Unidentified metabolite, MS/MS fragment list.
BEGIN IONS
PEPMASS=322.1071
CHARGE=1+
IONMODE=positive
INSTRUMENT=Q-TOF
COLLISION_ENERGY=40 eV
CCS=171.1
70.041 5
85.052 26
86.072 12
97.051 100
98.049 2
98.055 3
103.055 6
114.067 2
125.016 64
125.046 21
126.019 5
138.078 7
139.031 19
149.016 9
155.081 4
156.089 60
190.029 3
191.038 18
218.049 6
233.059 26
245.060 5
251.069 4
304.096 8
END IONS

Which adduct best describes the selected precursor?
[M+H]+
Anyone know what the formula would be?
C14H16ClN5O2
Output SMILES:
CNC(=O)Cn1cnc(NC(=O)CCc2ccc(Cl)cc2)n1
Annotated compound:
3-(4-chlorophenyl)-N-{1-[(methylcarbamoyl)methyl]-1H-1,2,4-triazol-3-yl}propanamide
